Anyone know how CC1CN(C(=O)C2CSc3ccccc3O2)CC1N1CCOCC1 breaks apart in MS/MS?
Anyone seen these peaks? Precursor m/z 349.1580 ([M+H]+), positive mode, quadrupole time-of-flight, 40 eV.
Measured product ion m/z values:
strong (>30%): 138.0918 [C8H12NO+] 151.0217 [C8H7OS+] 183.1137 [C9H15N2O2+]
medium (5-30%): 84.0811 [C5H10N+] 100.0759 [C5H10NO+] 123.0268 [C7H7S+] 154.1232 [C9H16NO+] 225.1609 [C12H21N2O2+] 307.1118 [C15H19N2O3S+]
weak (<5%): 88.0761 [C4H10NO+] 98.0603 [C5H8NO+] 112.0762 [C6H10NO+] 128.0948 [C6H12N2O+] 234.0953 [C13H16NOS+] 262.0900 [C14H16NO2S+]
CCS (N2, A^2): 173.9
